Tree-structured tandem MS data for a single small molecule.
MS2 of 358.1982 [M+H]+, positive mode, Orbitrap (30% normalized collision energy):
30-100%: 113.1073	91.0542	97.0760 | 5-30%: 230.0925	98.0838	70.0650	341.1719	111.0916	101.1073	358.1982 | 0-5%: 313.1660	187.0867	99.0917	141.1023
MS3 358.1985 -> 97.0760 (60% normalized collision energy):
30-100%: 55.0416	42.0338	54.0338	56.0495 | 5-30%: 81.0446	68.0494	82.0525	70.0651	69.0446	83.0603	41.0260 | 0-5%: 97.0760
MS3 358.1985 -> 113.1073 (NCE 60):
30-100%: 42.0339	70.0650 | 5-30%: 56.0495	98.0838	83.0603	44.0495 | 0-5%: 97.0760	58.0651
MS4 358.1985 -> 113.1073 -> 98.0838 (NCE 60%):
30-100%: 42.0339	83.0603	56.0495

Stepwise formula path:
C17H24N7O2+ -(C12H15N5O2)-> C5H9N2+
C17H24N7O2+ -(C11H11N5O2)-> C6H13N2+ -(CH3)-> C5H10N2+
Elemental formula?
C17H23N7O2
Can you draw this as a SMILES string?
CN1CCN(CC(=O)Nc2c(C(N)=O)nnn2Cc2ccccc2)CC1
